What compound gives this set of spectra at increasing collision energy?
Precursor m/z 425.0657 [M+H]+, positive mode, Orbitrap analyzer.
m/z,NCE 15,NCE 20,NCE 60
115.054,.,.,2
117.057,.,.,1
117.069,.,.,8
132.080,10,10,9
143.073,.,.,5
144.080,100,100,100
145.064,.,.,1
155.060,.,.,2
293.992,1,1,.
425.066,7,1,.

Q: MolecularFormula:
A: C18H20N2O4S3
Q: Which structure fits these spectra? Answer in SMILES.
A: O=S1(=O)CC(NCCc2c[nH]c3ccccc23)C(S(=O)(=O)c2cccs2)C1
